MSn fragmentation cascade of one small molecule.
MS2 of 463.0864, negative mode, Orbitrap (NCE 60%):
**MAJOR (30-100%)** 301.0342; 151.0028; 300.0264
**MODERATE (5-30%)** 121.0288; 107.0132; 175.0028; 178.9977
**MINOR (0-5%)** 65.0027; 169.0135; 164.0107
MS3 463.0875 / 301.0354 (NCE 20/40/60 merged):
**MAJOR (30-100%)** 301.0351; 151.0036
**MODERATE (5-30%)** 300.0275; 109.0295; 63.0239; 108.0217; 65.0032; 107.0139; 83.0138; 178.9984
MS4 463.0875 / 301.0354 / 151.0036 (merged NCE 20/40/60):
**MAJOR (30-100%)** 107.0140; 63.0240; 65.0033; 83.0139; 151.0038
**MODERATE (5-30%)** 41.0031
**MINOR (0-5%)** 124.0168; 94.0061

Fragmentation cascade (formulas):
C21H19O12-, minus C6H10O5 gives C15H9O7-
ADDUCT: [M-H]-
FORMULA: C21H20O12
CLASS: Phenylpropanoids and polyketides / Flavonoids
NP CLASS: Shikimates and Phenylpropanoids; Flavonoids
SMILES: c1(-c2oc3cc(OC4OC(CO)C(O)C(O)C4O)cc(O)c3c(=O)c2O)ccc(O)c(O)c1
NAME: Quercimeritrin
